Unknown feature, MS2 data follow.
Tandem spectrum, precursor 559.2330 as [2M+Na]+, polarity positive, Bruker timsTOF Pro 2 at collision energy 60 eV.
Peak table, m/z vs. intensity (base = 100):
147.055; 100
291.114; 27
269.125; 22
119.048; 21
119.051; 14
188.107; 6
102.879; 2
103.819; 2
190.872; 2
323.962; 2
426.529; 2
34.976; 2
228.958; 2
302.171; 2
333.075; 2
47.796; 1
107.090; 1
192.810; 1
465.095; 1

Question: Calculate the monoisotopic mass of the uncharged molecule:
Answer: 268.1212
Question: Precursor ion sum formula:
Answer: C32H32N4NaO4+
Question: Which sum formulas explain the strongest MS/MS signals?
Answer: 188.107 C12H14NO+; 147.055 C8H7N2O+
Question: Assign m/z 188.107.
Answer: C12H14NO+
Question: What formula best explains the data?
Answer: C16H16N2O2
Question: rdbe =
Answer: 10
Question: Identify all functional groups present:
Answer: nitrile, benzene ring, pyridine
Question: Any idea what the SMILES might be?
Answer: CCc1cccc(OCCn2cccc(C#N)c2=O)c1
